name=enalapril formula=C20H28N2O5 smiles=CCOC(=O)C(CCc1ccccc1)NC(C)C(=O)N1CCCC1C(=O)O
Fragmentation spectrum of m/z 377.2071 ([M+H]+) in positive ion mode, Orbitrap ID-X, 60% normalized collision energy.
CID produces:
44.0493 | 12
45.0333 | 10
56.0492 | 33
91.0539 | 73
102.0546 | 21
117.0696 | 100
130.0860 | 17
160.1119 | 22
